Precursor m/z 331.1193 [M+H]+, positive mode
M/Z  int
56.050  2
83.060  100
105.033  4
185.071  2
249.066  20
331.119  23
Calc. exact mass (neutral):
330.1117
Empirical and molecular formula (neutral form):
C19H14N4O2
What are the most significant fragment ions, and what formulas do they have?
105.033 C7H5O+; 83.060 C4H7N2+
What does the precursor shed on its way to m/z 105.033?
C12H10N4O
Any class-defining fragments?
105.033 = benzoyl
SMILES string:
O=C1NC2CCc3nc4ccccc4c(=O)n3C2=Nc2ccccc21
Proposed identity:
Auranthine
Which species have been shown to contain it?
Penicillium aurantiogriseum
Instrument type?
Orbitrap ID-X
CE:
NCE 30
